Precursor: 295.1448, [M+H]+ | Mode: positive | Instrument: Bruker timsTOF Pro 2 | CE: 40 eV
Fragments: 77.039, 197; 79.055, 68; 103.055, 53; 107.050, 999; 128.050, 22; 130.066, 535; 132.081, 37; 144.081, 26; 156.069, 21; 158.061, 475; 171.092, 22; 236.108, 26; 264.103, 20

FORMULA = C18H18N2O2
NAME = N-[(3-hydroxyphenyl)methyl]-N,1-dimethyl-1H-indole-4-carboxamide
SMILES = Oc1cccc(CN(C)C(=O)c2cccc3c2ccn3C)c1
